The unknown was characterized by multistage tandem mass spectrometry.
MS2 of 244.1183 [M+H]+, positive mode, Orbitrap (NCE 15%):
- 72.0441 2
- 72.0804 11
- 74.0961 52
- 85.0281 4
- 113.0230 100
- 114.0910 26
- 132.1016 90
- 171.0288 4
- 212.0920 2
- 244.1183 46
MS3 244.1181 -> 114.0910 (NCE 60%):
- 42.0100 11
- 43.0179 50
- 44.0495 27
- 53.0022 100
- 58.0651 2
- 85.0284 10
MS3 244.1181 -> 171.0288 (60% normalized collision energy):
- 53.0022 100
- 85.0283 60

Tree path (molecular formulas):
C11H18NO5+ -(C5H6O4)-> C6H12NO+
C11H18NO5+ -(C4H11N)-> C7H7O5+
Q: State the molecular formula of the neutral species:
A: C11H17NO5
Q: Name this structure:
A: Tepilamide
Q: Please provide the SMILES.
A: N(CC)(CC)C(=O)COC(=O)C=CC(=O)OC
